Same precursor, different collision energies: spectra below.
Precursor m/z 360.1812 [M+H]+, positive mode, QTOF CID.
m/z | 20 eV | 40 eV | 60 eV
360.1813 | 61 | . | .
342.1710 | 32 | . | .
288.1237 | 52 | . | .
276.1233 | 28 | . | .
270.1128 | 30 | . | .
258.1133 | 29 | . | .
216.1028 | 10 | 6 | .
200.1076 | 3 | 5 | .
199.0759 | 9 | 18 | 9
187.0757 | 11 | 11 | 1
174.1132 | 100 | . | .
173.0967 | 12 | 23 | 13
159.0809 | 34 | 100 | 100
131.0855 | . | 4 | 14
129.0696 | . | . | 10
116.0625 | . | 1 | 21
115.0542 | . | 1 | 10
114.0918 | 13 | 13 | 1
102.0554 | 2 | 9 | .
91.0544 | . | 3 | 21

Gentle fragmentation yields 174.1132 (C8H16NO3+) as the main ion, while stronger fragmentation makes 159.0809 (C11H11O+) the main ion.
Which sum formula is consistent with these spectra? C20H25NO5. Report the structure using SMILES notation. Cc1cc2occ(CC(=O)N(CCC(=O)O)C3CCOCC3)c2cc1C.
